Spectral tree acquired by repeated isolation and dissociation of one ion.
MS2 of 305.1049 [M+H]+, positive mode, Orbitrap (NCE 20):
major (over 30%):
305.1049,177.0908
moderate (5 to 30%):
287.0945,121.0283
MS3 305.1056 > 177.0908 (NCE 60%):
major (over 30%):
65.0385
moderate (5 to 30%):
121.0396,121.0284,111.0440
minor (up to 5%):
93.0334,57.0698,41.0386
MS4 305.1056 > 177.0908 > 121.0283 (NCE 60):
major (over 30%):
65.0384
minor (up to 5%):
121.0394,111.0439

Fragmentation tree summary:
C16H18ClN2O2+ -(C5H5ClN2)-> C11H13O2+ -(C4H8)-> C7H5O2+
Based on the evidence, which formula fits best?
C16H17ClN2O2
Report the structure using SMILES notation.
CCCCOc1ccc(C(=O)Nc2ccc(Cl)cn2)cc1
